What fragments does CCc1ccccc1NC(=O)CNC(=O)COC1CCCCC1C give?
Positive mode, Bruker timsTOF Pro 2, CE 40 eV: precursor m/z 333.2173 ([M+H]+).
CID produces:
>30% at m/z 122.097 [C8H12N+].
5-30% at m/z 88.039 [C3H6NO2+]	97.101 [C7H13+]	94.065 [C6H8N+].
<5% at m/z 116.036 [C4H6NO3+]	105.069 [C8H9+]	120.079 [C8H10N+]	93.058 [C6H7N+].
Collision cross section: 186.1
